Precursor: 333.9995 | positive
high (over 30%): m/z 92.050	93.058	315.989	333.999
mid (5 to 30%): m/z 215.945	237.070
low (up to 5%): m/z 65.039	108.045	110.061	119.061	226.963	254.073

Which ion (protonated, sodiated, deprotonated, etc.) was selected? [M+H]+. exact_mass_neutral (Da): 332.9913. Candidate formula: C14H9BrFN3O. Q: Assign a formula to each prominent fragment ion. 315.989 C14H8BrFN3+; 237.070 C14H8FN3+; 93.058 C6H7N+. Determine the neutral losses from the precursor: H2O (water) to 315.989. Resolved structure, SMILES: c1(Br)cc(F)c2ncn(Cc3cccnc3)c(=O)c2c1. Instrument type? Bruker timsTOF Pro 2. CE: 40 eV. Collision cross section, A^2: 172.3.
